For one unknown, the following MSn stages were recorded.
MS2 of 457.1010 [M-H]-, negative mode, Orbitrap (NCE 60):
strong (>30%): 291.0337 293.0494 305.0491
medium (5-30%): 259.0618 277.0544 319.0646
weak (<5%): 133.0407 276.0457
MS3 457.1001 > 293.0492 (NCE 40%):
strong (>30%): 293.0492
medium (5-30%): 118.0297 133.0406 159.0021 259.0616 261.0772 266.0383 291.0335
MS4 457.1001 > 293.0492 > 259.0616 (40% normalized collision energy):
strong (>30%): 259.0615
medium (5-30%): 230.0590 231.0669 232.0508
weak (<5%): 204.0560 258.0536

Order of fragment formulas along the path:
C21H21N4O4S2- -(C6H12O3S)-> C15H9N4OS- -(H2S)-> C15H7N4O-
{"formula": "C21H22N4O4S2", "name": "RIP2 kinase inhibitor 1", "smiles": "CC(C)(C)S(=O)(=O)c1cc2c(Nc3ccc4scnc4c3)ncnc2cc1OCCO"}
